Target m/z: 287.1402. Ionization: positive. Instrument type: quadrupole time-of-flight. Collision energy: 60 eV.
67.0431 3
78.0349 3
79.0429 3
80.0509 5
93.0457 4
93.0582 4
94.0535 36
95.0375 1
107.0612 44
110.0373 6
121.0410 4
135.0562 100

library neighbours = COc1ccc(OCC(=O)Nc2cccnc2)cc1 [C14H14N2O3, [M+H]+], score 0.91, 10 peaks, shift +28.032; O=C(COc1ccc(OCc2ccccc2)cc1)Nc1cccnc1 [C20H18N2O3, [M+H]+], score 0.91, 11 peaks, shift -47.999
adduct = [M+H]+
neutral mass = 286.1317
formula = C16H18N2O3
precursor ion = C16H19N2O3+
fragments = 135.0562 C7H7N2O+, 121.0410 C6H5N2O+, 110.0373 C6H6O2+, 107.0612 C6H7N2+, 94.0535 C5H6N2+, 93.0457 C5H5N2+, 80.0509 C5H6N+
smiles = CCCOc1ccc(OCC(=O)Nc2cccnc2)cc1
